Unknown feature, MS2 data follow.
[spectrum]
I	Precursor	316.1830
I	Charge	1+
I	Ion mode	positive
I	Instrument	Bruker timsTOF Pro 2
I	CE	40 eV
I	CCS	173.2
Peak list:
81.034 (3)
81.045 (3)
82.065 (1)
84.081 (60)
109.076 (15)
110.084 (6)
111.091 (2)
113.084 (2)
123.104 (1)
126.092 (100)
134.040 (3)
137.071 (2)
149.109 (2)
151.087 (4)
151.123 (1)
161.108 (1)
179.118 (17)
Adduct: [M+H]+
Fragments: 179.118 C10H15N2O+, 126.092 C7H12NO+, 84.081 C5H10N+
Formula: C18H22FN3O
Groups: amide, tertiary amine, nitrile, benzene ring, pyrrolidine, aryl fluoride
Smiles: CC(=O)N(CC1CCCN1Cc1ccc(C#N)cc1F)C1CC1
